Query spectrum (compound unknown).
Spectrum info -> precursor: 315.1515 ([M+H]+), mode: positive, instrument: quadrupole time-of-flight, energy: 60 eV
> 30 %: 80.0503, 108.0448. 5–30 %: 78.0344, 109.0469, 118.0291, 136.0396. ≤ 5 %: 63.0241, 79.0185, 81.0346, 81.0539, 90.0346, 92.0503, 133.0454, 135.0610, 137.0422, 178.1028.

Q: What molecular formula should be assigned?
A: C18H19FN2O2
Q: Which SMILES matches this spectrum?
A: O=C(O)c1cncc(CN2CCC(c3cccc(F)c3)CC2)c1
Q: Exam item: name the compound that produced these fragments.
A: 5-{[4-(3-fluorophenyl)piperidin-1-yl]methyl}pyridine-3-carboxylic acid
